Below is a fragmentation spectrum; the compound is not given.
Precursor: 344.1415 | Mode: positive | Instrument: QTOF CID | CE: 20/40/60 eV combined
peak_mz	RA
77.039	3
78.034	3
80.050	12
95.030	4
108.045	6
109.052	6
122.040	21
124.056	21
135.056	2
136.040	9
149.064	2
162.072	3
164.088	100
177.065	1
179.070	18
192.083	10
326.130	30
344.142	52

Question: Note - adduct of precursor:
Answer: [M+H]+
Question: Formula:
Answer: C18H18FN3O3
Question: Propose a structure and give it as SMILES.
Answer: c1(C(=O)NC2CCCN(c3ccccc3F)C2=O)ccn(C)c(=O)c1
